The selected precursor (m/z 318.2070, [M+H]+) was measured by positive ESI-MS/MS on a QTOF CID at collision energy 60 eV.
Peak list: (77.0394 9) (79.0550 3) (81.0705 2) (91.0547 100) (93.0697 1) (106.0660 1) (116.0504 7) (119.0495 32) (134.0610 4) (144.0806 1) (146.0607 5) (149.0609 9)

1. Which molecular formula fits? C19H27NO3
2. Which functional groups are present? amide; alcohol; methoxy; benzene ring; pyrrolidine
3. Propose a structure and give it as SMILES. COCc1ccccc1C(=O)N1CCCC1C1CCCCC1O
